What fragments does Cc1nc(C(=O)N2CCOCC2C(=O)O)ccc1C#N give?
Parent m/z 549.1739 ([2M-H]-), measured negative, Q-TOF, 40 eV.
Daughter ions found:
peak_mz    Abundance
=====================
202.1007   100
161.0355   61
117.0439   37
230.0951   31
274.0825   27
133.0394   26
200.0840   25
200.0729   10
Collision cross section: 222.2
